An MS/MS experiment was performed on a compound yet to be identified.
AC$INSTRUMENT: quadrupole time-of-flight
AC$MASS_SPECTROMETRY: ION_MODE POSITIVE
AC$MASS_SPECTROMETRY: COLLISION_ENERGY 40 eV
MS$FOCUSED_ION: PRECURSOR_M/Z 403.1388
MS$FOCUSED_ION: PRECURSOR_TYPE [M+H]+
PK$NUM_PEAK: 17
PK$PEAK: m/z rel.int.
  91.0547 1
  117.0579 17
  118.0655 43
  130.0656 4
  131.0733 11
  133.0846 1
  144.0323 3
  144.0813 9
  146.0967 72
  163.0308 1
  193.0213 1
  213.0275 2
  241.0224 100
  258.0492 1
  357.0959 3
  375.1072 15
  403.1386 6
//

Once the [M+H]+ adduct is accounted for, M = 403.1388 - 1.0073 = 402.1315 Da.
Elemental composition C20H17F3N4O2 (+2.9 ppm, RDBE 13), picked from 169 formulas within 10 ppm.
Explaining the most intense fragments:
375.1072 C18H14F3N4O2+, loss of ethylene (C2H4)
357.0959 C18H12F3N4O+, loss of C2H6O
241.0224 C10H4F3N2O2+, loss of C10H14N2
146.0967 C10H12N+, loss of C10H6F3N3O2
144.0813 C10H10N+, loss of C10H8F3N3O2
130.0656 C9H8N+, loss of C11H10F3N3O2
118.0655 C8H8N+, loss of C12H10F3N3O2
Bond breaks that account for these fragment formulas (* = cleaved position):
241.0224 *C(=O)c1cccc(-c2noc(C(F)(F)F)n2)c1
146.0967 *CC1(c2ccccn2)CCC1
144.0813 *CC1(c2ccccn2)CCC1
130.0656 *C1(c2ccccn2)CCC1
Confirmed: O=C(NCC1(c2ccccn2)CCC1)c1cccc(-c2noc(C(F)(F)F)n2)c1 (C20H17F3N4O2).
